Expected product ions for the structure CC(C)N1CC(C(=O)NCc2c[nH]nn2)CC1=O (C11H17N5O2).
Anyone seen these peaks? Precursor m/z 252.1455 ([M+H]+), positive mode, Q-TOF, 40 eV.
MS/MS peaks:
strong (>30%): 84.044 108.046
medium (5-30%): 70.029 72.080 80.049 82.039 93.053 107.061 111.054 125.071 130.077
weak (<5%): 72.046 83.063 99.070 136.040 137.069
CCS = 156.3
